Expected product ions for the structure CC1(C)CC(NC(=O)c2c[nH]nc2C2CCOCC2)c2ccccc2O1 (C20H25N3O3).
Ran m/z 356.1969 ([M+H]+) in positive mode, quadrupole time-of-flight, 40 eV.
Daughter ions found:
91.0549/0.098(C7H7+) 107.0477/0.038(C7H7O+) 119.0495/0.211(C8H7O+) 133.0647/0.045(C9H9O+) 133.1008/0.039(C10H13+) 146.0720/0.063(C8H8N3+) 161.0967/1.000(C11H13O+)
